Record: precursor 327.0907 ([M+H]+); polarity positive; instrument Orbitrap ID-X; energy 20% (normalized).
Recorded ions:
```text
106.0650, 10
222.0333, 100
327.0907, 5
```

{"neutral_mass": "326.0837", "formula": "C16H14N4O2S", "smiles": "Cc1nc(-c2ncccn2)sc1C(=O)OC(C)c1ccncc1"}
